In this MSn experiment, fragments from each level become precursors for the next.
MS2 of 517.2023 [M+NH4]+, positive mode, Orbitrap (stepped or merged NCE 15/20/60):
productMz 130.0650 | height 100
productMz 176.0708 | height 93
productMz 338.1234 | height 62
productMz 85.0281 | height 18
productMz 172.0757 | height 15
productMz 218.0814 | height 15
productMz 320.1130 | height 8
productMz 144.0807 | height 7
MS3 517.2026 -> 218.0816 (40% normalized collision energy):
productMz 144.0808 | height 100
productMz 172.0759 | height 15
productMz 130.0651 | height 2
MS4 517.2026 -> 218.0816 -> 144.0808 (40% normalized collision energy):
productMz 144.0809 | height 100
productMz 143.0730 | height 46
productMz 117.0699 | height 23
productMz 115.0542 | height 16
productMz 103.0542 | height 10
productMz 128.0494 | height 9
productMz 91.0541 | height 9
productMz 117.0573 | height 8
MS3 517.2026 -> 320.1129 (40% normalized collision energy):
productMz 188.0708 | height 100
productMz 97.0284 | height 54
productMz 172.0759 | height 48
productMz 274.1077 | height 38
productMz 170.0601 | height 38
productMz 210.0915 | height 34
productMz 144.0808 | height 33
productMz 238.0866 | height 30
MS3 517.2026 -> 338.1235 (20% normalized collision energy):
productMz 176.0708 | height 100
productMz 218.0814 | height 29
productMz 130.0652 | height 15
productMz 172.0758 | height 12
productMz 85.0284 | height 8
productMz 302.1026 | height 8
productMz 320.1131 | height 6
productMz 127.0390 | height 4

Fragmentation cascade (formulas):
C22H33N2O12+ -(C10H21NO9)-> C12H12NO3+ -(C2H2O3)-> C10H10N+
C22H33N2O12+ -(C6H15NO6)-> C16H18NO6+
C22H33N2O12+ -(C6H13NO5)-> C16H20NO7+
formula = C22H29NO12
smiles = O=C(O)Cc1cn(C2OC(CO)C(O)C(O)C2OC2OC(CO)C(O)C(O)C2O)c2ccccc12
